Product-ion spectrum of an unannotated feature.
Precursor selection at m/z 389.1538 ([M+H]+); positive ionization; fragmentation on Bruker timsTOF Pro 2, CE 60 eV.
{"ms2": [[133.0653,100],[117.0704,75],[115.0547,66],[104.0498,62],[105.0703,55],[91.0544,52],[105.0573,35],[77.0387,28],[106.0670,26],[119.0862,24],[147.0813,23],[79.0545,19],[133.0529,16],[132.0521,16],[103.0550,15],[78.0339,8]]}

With [M+H]+ as the ion type, we get M = 389.1538 - 1.0073 = 388.1465.
Of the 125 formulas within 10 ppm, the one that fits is C20H24N2O4S (+2.2 ppm, RDBE 10).
Breaking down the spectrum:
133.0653 C9H9O+, loss of C11H16N2O3S
117.0704 C9H9+, loss of C11H16N2O4S
115.0547 C9H7+, loss of C11H18N2O4S
105.0703 C8H9+, loss of C12H16N2O4S
104.0498 C7H6N+, loss of C13H19NO4S
Substructure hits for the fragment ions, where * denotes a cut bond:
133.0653 *Oc1ccc2c(c1)CCC2
117.0704 *c1ccc2c(c1)CCC2
115.0547 *c1ccc2c(c1)CCC2
The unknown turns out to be 2-(2,3-dihydro-1H-inden-5-yloxy)-N-{4-[(propan-2-yl)sulfamoyl]phenyl}acetamide; its formula is C20H24N2O4S and its SMILES is O=C(COc1ccc2c(c1)CCC2)Nc1ccc(S(=O)(=O)NC(C)C)cc1.
